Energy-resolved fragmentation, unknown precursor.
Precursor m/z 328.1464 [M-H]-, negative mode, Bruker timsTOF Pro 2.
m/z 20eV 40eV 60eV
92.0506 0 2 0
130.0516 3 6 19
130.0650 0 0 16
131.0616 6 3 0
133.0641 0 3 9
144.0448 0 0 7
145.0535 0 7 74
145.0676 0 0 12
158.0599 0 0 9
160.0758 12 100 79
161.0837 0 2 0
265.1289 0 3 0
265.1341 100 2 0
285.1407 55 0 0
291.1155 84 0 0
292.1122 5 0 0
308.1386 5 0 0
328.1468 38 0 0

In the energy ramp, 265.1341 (C17H17N2O-) starts as the base peak and 160.0758 (C10H10NO-) ends as it.
Question: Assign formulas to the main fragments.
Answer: 291.1155 C18H15N2O2-, 285.1407 C17H18FN2O-, 265.1341 C17H17N2O-, 160.0758 C10H10NO-, 145.0535 C9H7NO-, 130.0650 C9H8N-
Question: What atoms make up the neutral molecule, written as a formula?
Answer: C18H20FN3O2
Question: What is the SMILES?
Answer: CC(C)(C(=O)NCc1cccc(NC(N)=O)c1)c1ccccc1F
